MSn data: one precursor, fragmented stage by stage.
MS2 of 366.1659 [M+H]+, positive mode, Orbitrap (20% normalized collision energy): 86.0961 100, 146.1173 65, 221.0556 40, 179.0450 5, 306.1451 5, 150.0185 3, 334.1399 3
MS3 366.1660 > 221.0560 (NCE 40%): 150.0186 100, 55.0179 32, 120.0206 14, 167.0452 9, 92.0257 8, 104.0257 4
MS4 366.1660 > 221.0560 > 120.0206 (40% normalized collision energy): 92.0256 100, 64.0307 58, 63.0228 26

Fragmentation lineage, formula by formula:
C17H24N3O6+ -(C7H15NO2)-> C10H9N2O4+ -(C3H5N2O2)-> C7H4O2+
Neutral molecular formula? C17H23N3O6. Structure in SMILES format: COC(=O)C(CC(C)C)NC(=O)CCNC(=O)c1ccc([N+](=O)[O-])cc1.
